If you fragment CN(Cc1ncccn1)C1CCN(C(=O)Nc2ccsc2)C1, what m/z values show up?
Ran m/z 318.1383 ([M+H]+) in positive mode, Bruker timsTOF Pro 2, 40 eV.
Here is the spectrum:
81.046; 20 [C4H5N2+]
98.048; 30
107.061; 84 [C6H7N2+]
122.072; 42 [C6H8N3+]
124.088; 45 [C6H10N3+]
126.002; 35 [C5H4NOS+]
133.077; 29 [C8H9N2+]
136.088; 16 [C7H10N3+]
148.088; 36 [C8H10N3+]
176.119; 28 [C10H14N3+]
191.094; 79 [C9H11N4O+]
219.125; 100 [C11H15N4O+]
Ion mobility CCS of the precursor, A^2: 171.2
